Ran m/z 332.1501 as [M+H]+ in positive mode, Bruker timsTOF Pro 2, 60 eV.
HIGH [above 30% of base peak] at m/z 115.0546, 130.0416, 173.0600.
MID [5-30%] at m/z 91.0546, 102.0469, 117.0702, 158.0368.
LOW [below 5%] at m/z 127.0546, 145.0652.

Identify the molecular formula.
C18H21NO5
What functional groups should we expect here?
ester, amide, methoxy, benzene ring, furan
What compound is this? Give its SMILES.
CCc1ccc2occ(C(=O)NC3(C(=O)OC)CCOCC3)c2c1
